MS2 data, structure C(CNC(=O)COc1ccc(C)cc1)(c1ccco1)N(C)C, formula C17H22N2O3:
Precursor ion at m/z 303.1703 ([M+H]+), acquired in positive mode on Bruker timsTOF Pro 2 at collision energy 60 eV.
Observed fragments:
91.055(999) C7H7+
77.040(199) C6H5+
104.050(118) C7H6N+
122.061(117) C7H8NO+
79.055(83) C6H7+
93.071(66) C7H9+
94.066(43) C6H8N+
81.035(41) C5H5O+
CCS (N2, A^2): 176.9
